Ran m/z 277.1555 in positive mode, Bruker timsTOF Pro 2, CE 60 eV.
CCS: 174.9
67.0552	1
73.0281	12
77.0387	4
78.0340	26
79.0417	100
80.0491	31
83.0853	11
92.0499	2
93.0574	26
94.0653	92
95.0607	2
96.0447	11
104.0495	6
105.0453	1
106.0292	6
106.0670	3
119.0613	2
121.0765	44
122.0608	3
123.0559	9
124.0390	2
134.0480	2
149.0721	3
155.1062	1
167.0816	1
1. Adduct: [M+H]+
2. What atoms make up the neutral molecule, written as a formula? C15H20N2O3
3. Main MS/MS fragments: 121.0765 C7H9N2+, 96.0447 C5H6NO+, 94.0653 C6H8N+, 93.0574 C6H7N+, 80.0491 C5H6N+, 79.0417 C5H5N+, 78.0340 C5H4N+, 73.0281 C3H5O2+
4. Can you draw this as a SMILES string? O=C(NCCOC(=O)C1CCCCC1)c1ccncc1
5. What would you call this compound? 2-[(pyridin-4-yl)formamido]ethyl cyclohexanecarboxylate
